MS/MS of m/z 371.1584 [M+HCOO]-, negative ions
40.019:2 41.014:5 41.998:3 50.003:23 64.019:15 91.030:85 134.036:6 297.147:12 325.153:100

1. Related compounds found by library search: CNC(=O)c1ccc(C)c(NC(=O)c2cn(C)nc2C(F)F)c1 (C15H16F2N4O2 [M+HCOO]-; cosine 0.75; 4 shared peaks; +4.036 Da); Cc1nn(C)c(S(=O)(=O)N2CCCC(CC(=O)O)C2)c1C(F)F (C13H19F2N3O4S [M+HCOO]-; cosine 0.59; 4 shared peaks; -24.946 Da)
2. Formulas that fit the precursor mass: C15H18N8O (-0.5 ppm), C13H28FN2O2PS (+2.7 ppm), C10H18F4N8 (+3.5 ppm); 19 CHNOPSFCl formulas within 5 ppm
3. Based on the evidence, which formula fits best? C15H18N8O
4. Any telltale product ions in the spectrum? 41.998 = cyanate
5. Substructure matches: amide, tertiary amine, pyridine, pyrrolidine, imidazole
6. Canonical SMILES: c1(C(=O)NC2CN(C)CC2c2cncn2C)ccn2nnnc2c1
7. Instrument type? Orbitrap ID-X, MSn scans merged into one pseudo-MS2
8. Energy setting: NCE 15/20/40/60 merged
